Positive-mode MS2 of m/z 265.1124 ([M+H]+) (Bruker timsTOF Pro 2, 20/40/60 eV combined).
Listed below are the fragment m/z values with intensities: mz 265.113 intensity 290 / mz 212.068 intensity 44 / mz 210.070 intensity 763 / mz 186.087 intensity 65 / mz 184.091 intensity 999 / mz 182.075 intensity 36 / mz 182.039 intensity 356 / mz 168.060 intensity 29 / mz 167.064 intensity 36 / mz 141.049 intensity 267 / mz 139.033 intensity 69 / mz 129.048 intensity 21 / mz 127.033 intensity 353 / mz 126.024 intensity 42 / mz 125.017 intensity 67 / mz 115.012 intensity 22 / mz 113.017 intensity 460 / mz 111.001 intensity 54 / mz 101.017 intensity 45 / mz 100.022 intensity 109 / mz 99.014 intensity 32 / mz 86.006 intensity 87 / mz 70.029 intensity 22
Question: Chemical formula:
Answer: C12H16N4OS
Question: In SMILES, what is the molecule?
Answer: C#CCNC(=O)N1CCCN(c2nccs2)CC1
